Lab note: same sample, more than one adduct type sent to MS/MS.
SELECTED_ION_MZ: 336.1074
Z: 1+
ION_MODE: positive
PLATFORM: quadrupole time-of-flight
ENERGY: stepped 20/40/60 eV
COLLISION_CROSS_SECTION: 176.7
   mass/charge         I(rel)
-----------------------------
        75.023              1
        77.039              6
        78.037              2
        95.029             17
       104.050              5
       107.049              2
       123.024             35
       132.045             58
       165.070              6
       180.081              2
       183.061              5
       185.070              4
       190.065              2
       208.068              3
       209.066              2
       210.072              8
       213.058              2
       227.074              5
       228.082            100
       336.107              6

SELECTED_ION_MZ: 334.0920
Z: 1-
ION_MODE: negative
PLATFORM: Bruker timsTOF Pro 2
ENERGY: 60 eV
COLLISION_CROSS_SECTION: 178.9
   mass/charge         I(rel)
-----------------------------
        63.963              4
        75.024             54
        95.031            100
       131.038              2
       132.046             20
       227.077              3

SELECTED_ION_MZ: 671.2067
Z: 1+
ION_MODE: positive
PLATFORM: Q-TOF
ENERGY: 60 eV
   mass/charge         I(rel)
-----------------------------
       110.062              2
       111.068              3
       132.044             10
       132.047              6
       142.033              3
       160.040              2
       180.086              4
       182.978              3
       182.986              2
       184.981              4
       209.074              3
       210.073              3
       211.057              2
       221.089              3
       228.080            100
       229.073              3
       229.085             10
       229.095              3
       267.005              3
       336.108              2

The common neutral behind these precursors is 335.1001 from 336.1074 as [M+H]+; 335.0993 from 334.0920 as [M-H]-; 335.0997 from 671.2067 as [2M+H]+.
1. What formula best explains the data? C17H18FNO3S
2. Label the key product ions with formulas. from the [M-H]- precursor, 132.046 C8H6NO-, 95.031 C6H4F-, 75.024 C6H3-, 63.963 O2S-
3. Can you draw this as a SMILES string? CC(C)S(=O)(=O)Cc1cccc(NC(=O)c2cccc(F)c2)c1
